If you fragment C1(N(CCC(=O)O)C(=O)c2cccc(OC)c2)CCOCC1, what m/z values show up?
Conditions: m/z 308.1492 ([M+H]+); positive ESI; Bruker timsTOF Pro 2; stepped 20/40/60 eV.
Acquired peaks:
77.039:27[C6H5+] 85.065:3[C5H9O+] 92.026:18[C6H4O+] 107.050:25[C7H7O+] 114.092:8[C6H12NO+] 129.070:3 135.045:100[C8H7O2+]
Ion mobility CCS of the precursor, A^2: 169.5
